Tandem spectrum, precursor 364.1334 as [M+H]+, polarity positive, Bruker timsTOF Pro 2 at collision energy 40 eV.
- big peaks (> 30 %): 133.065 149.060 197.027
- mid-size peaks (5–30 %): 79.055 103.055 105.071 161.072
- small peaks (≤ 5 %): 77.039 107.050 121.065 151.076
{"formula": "C17H21N3O4S", "smiles": "CC1Cc2cc(S(=O)(=O)Nc3nnc(C4CCCCC4)o3)ccc2O1"}
